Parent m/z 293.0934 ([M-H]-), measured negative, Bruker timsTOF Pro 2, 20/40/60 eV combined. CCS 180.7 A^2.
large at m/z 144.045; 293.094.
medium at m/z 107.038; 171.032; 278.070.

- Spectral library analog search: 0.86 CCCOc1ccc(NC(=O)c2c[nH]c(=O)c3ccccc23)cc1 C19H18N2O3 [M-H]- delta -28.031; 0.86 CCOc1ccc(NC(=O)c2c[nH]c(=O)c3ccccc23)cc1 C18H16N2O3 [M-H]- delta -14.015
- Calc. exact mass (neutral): 294.1004
- Identify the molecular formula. C17H14N2O3
- Parent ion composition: C17H13N2O3-
- What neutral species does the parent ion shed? CH3 (a methyl radical) to 278.070
- Putative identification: N-(4-methoxyphenyl)-1-oxo-1,2-dihydroisoquinoline-4-carboxamide
- Which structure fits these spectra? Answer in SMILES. COc1ccc(NC(=O)c2c[nH]c(=O)c3ccccc23)cc1
